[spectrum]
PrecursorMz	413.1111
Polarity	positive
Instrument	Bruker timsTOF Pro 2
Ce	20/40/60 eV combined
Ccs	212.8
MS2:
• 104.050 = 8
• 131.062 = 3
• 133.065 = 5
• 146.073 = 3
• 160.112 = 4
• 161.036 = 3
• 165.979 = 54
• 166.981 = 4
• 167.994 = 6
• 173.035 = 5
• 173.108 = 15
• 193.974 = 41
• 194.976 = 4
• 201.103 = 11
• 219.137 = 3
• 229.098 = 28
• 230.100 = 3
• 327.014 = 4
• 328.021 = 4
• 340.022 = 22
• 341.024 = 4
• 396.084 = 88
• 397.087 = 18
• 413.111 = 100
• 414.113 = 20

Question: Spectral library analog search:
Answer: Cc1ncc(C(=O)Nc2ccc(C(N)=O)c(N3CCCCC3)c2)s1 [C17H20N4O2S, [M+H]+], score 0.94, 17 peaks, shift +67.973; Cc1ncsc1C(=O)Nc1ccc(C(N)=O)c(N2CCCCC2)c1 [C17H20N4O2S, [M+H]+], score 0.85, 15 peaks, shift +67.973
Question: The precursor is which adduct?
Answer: [M+H]+
Question: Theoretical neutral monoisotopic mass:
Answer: 412.1028
Question: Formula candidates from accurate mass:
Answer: C16H21Cl2F3N4O (-1.5 ppm), C20H20N4O2S2 (+2.6 ppm), C12H21F4N2O7P (+3.8 ppm), C13H25Cl2F3N4OS (-9.7 ppm); 246 CHNOPSFCl formulas within 10 ppm
Question: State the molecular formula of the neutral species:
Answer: C20H20N4O2S2
Question: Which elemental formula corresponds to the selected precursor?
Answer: C20H21N4O2S2+
Question: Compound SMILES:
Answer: NC(=O)c1ccc(NC(=O)c2cnc(-c3ccsc3)s2)cc1N1CCCCC1
